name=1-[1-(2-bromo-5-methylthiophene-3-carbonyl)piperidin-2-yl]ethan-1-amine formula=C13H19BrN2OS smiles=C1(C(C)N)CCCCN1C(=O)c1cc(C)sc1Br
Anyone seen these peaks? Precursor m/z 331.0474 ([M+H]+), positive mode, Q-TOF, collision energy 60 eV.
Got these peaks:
**above 30% of base peak** 96.0031 [C5H4S+] 202.9166 [C6H4BrOS+]
**5-30%** 94.9952 [C5H3S+] 95.0858 [C7H11+] 112.1125 [C7H14N+] 130.9493 174.9217 [C5H4BrS+]
**below 5%** 84.0811 [C5H10N+] 93.0702 [C7H9+]
CCS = 168.0
